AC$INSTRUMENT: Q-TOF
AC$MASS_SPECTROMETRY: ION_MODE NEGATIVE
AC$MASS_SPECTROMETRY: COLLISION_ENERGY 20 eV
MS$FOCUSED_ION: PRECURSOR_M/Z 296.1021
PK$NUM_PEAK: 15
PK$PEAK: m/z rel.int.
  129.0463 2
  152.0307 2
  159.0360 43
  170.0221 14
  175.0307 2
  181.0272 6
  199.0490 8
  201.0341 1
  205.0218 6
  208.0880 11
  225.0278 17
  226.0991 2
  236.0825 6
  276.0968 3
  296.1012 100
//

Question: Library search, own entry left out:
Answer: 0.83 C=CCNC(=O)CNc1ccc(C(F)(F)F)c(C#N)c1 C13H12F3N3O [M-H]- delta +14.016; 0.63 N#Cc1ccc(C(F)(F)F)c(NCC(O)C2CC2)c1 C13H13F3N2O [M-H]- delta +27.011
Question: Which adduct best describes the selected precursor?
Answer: [M-H]-
Question: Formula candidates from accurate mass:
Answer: C9H12FN9O2 (-1.4 ppm), C14H14F3N3O (+1.6 ppm), C9H17F2N5O2S (+7.7 ppm), C9H21ClN5O2P (-9.3 ppm); 33 CHNOPSFCl formulas within 10 ppm
Question: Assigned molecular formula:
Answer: C14H14F3N3O
Question: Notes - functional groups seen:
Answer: amide; aniline nitrogen; nitrile; benzene ring; trifluoromethyl
Question: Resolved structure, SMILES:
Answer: N#Cc1cc(NCC(=O)NCC2CC2)ccc1C(F)(F)F
Question: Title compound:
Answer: 2-{[3-cyano-4-(trifluoromethyl)phenyl]amino}-N-(cyclopropylmethyl)acetamide
